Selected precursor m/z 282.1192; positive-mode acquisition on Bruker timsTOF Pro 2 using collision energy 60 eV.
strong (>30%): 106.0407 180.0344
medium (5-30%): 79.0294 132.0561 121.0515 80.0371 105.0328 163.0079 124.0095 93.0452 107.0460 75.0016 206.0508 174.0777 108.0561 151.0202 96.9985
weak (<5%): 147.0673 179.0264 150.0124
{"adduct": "[M+H]+", "candidate_formulas": "C13H22Cl2FN (+2.1 ppm), C12H16FN5S (+3.1 ppm), C10H18F2N3O2P (+5.2 ppm), C9H14F3N5O2 (+7.0 ppm), C10H20ClN3O4 (-8.2 ppm); 20 CHNOPSFCl formulas within 10 ppm", "formula": "C12H16FN5S", "precursor_ion": "C12H17FN5S+", "fragments": "206.0508 C8H8N5S+; 180.0344 C6H6N5S+; 163.0079 C6H3N4S+; 80.0371 C4H4N2+; 79.0294 C4H3N2+", "rdbe": "7", "groups": "thioether", "smiles": "CCn1c(SCC(C)(C)F)nnc1-c1cnccn1", "name": "2-{4-ethyl-5-[(2-fluoro-2-methylpropyl)sulfanyl]-4H-1,2,4-triazol-3-yl}pyrazine"}
